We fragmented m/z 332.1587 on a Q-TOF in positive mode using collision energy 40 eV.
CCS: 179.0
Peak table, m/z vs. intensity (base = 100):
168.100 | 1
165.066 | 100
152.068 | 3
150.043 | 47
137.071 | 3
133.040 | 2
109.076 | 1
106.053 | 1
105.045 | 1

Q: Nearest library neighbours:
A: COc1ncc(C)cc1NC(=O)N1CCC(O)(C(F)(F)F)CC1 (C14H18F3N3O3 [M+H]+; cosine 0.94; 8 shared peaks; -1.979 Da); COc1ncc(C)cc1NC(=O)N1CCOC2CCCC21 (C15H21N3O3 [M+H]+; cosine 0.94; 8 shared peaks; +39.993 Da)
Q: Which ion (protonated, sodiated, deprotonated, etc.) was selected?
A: [M+H]+
Q: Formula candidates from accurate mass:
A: C15H20F3N3O2 (+2.0 ppm), C12H22ClN7O2 (-2.8 ppm), C9H22FN5O7 (+3.3 ppm); 43 CHNOPSFCl formulas within 10 ppm
Q: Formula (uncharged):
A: C15H20F3N3O2
Q: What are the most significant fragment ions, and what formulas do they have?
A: 165.066 C8H9N2O2+; 152.068 C6H9F3N+; 150.043 C7H6N2O2+; 137.071 C7H9N2O+
Q: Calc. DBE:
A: 6
Q: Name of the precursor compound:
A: N-(2-methoxy-5-methylpyridin-3-yl)-2,2-dimethyl-3-(trifluoromethyl)pyrrolidine-1-carboxamide
Q: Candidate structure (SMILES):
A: COc1ncc(C)cc1NC(=O)N1CCC(C(F)(F)F)C1(C)C
